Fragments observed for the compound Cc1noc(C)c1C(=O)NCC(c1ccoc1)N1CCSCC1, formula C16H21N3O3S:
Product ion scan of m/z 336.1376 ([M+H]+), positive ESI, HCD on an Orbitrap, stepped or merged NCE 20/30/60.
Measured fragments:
30-100%	124.0391 [C6H6NO2+], 233.0923 [C12H13N2O3+], 82.0288 [C4H4NO+]
5-30%	43.0179 [C2H3O+], 336.1383 [C16H22N3O3S+], 104.0526 [C4H10NS+]
0-5%	110.0598 [C6H8NO+]
